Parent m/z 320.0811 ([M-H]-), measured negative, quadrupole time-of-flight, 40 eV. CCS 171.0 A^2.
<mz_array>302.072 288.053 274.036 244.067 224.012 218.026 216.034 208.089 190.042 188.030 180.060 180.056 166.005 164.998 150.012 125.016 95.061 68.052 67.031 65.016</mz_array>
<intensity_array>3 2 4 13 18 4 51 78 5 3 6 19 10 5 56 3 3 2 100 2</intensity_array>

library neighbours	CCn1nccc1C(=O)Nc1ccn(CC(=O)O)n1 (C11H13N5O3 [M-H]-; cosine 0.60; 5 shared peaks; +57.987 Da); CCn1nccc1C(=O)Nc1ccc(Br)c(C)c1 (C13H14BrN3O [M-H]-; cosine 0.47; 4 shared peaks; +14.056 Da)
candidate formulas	C15H16ClN3O3 (+1.1 ppm), C11H14F3N5OS (+3.9 ppm), C8H10F3N9O2 (-8.0 ppm); 66 CHNOPSFCl formulas within 10 ppm
formula	C15H16ClN3O3
fragments	208.089 C13H10N3-; 150.012 C8H5ClN-; 67.031 C3H3N2-
groups	ester; amide; methoxy; benzene ring; pyrazole; aryl chloride
smiles	CCn1nccc1C(=O)Nc1c(C)cc(Cl)cc1C(=O)OC
